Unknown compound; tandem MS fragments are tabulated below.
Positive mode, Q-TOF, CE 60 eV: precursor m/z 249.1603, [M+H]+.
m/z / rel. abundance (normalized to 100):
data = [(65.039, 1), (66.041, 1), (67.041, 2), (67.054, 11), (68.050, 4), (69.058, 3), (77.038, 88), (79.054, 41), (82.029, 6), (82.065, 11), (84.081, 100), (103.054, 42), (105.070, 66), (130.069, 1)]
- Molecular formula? C14H20N2O2
- What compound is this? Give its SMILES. O=C(NCCc1ccccc1)N1CCCC(O)C1
